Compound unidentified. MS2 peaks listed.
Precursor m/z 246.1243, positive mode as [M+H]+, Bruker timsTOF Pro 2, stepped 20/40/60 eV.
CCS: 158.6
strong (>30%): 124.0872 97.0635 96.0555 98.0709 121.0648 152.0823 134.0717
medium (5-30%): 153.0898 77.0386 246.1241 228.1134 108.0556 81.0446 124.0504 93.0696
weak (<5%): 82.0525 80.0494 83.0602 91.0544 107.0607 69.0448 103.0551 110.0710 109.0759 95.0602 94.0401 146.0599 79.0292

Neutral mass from [M+H]+: 246.1243 - 1.0073 = 245.1170 Da.
Got 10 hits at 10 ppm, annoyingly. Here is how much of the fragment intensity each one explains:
C5H17ClFN7O +1.3 ppm, 51%
C10H16FN3O3 -2.2 ppm, 93%
C13H15N3O2 +2.4 ppm, 100%
C11H20NO3P -4.3 ppm, 15%
C8H16ClN7 +5.9 ppm, 89%
Since C13H15N3O2 explains more fragment intensity than any rival, it was chosen (+2.4 ppm, RDBE 8).
MS2 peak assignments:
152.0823 C7H10N3O+, loss of C6H6O
124.0872 C6H10N3+, loss of C7H6O2
121.0648 C8H9O+, loss of C5H7N3O
98.0709 C4H8N3+, loss of C9H8O2
96.0555 C4H6N3+, loss of C9H10O2
Bond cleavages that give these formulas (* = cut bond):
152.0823 *C(C)C(=O)Nc1ccn(C)n1
121.0648 *C(C)Oc1ccccc1
98.0709 *Nc1ccn(C)n1
96.0555 *Nc1ccn(C)n1
What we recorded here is N-(1-methyl-1H-pyrazol-3-yl)-2-phenoxypropanamide, with formula C13H15N3O2 and SMILES c1cn(C)nc1NC(=O)C(C)Oc1ccccc1.
The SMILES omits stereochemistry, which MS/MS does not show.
